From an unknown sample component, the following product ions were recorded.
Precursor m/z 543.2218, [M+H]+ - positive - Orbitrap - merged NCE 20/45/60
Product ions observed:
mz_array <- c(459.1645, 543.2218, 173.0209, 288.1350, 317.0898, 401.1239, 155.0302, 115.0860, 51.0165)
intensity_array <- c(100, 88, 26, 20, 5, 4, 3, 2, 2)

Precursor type [M+H]+; M(neutral) = 543.2218 - 1.0073 = 542.2145 Da.
Elemental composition C28H29F3N4O4 (+0.8 ppm, RDBE 15), picked from 236 formulas within 5 ppm.
Fragment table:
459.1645 C23H22F3N4O3+, loss of C5H8O
173.0209 C8H4F3O+, loss of C20H26N4O3
Give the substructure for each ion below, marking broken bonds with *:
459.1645 *Oc1ncc(-c2cc(NC(=O)c3cccc(C(F)(F)F)c3)cnc2C)cc1N1CCOCC1
173.0209 *C(=O)c1cccc(C(F)(F)F)c1
The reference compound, Cc1ncc(NC(=O)c2cccc(C(F)(F)F)c2)cc1-c1cnc(OC2CCOCC2)c(N2CCOCC2)c1, has the formula C28H29F3N4O4.
